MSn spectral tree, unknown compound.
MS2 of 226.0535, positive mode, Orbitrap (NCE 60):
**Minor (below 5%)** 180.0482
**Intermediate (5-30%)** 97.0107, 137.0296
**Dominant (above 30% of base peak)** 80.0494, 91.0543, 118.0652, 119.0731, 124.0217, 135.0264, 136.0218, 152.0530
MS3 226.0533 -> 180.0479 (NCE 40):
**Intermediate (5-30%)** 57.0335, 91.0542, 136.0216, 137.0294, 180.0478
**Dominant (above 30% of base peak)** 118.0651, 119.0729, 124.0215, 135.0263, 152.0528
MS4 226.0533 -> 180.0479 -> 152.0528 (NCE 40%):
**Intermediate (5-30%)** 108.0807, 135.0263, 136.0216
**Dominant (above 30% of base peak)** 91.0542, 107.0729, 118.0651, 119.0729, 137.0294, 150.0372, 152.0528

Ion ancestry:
C10H12NO3S+ -(CH2O2)-> C9H10NOS+ -(CO)-> C8H10NS+
Q: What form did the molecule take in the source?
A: [M+H]+
Q: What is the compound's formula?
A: C10H11NO3S
Q: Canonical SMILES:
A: O=C(O)CN1C(=O)CCCc2sccc21
